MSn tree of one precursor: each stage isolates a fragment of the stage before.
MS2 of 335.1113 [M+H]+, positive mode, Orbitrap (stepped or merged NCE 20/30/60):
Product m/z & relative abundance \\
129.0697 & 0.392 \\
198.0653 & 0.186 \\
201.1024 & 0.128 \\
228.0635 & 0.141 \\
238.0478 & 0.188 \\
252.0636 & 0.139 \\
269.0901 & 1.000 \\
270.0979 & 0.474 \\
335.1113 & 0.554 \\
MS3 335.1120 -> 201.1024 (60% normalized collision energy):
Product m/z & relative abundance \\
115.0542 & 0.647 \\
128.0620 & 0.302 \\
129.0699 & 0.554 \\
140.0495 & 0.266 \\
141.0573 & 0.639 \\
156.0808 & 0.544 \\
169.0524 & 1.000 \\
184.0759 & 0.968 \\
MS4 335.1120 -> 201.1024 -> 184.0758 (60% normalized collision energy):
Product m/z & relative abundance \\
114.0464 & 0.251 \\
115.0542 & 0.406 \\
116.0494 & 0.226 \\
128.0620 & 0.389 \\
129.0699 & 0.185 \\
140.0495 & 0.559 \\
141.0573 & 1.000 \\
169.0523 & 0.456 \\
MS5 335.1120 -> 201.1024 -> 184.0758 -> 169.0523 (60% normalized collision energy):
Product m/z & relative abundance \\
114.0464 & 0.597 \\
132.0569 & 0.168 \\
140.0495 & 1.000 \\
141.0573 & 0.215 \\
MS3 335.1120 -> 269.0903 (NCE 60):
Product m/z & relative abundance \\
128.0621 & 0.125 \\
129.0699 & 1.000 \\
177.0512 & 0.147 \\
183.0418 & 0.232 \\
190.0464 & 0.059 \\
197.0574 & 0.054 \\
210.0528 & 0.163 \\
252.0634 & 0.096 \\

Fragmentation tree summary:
C16H14F3N4O+ -(C4HF3N2)-> C12H13N2O+ -(H3N)-> C12H10NO+ -(CH3)-> C11H7NO+
C16H14F3N4O+ -(C3H2N2)-> C13H12F3N2O+
So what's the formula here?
C16H13F3N4O
Give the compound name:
BQU57
Resolved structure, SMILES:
C(F)(F)(F)c1ccc(C2C(C#N)=C(N)Oc3c2c(C)nn3C)cc1
